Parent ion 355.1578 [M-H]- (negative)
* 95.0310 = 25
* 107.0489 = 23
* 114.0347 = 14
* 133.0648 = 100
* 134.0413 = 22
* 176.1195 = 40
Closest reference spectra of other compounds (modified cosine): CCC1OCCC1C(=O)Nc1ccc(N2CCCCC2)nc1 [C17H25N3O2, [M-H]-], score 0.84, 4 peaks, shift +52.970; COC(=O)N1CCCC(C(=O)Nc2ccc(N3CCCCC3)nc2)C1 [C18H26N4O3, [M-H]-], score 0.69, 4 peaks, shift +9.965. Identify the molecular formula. C19H21FN4O2. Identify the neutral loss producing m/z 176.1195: C9H6FNO2. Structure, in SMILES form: O=C(CNC(=O)c1ccc(F)cc1)Nc1ccc(N2CCCCC2)nc1. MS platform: Bruker timsTOF Pro 2. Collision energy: 60 eV. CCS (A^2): 196.8.
